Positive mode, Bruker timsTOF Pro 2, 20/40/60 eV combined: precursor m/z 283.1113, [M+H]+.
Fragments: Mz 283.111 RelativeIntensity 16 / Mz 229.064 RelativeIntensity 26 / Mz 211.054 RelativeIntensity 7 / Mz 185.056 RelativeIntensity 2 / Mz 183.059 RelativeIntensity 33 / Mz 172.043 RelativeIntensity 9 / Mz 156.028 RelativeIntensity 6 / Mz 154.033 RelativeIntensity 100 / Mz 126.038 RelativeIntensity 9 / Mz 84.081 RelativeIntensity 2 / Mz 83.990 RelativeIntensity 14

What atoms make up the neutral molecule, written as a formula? C13H18N2O3S
Predicted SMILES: CC(C)c1nc(C(=O)N(CC(=O)O)CC2CC2)cs1
